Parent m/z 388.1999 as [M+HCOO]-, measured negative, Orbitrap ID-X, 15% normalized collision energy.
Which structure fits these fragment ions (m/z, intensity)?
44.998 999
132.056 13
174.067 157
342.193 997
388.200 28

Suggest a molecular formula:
C18H25N5O2
Translate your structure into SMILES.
Cc1nc(-c2cccc(NC(=O)NCCC3CCN(C)CC3)c2)no1
